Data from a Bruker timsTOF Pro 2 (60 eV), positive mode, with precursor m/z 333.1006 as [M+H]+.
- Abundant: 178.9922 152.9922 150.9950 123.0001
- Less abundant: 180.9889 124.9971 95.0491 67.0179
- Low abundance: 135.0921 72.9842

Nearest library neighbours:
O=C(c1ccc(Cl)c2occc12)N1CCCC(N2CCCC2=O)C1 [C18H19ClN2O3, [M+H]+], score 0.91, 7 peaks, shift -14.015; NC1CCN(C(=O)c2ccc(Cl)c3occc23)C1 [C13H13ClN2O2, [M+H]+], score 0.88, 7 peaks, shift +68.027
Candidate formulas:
C8H19ClFN6O3P (+1.3 ppm), C17H17ClN2O3 (+1.7 ppm), C16H22Cl2O3 (-3.8 ppm), C12H17FN4O4S (-6.4 ppm); 83 CHNOPSFCl formulas within 10 ppm
Molecular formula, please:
C17H17ClN2O3
Main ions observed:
150.9950 C8H4ClO+, 135.0921 C8H11N2+, 123.0001 C7H4Cl+, 95.0491 C6H7O+, 67.0179 C4H3O+
Which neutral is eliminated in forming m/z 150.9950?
C9H14N2O2
How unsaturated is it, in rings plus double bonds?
10
What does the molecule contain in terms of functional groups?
amide, lactam, benzene ring, furan, aryl chloride
Suggested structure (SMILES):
O=C1CC2(CCC2)N(C(=O)c2ccc(Cl)c3occc23)CCN1
